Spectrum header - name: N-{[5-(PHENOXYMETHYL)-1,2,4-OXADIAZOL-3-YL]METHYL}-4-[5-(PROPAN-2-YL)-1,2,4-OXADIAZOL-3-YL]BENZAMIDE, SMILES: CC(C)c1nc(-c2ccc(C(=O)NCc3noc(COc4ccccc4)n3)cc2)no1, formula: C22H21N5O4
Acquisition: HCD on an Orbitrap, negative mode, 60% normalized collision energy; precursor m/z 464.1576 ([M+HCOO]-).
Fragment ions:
[44.998, 100],[93.034, 52],[117.045, 60],[175.050, 35]
